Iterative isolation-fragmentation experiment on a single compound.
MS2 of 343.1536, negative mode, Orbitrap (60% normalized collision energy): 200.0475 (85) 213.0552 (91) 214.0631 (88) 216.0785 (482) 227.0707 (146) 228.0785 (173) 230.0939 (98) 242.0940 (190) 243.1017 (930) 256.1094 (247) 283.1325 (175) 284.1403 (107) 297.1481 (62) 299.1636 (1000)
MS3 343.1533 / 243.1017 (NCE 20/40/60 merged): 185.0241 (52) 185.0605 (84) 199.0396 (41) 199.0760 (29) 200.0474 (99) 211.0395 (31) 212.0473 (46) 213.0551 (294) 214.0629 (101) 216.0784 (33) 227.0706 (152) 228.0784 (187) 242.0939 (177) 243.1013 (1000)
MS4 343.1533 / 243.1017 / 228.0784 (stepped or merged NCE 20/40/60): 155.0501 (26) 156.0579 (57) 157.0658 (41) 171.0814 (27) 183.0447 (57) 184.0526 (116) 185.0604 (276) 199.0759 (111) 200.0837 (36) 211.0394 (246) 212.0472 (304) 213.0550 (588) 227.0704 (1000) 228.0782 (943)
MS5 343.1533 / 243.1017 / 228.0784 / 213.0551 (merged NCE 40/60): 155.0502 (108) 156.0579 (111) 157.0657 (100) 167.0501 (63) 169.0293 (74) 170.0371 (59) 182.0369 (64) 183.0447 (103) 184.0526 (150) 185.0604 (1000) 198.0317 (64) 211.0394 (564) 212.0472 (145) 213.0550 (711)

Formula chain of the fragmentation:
C20H23O5-, minus C5H8O2 gives C15H15O3-, minus CH3 gives C14H12O3-, minus CH3 gives C13H9O3-
Adduct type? [M-H]-
MolecularFormula: C20H24O5
Which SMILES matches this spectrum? CC(C)c1cc2c(c(O)c1O)C13CCCC(C)(C)C1C(OC3=O)C2=O
Title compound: Galdosol
Usual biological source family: Lamiaceae
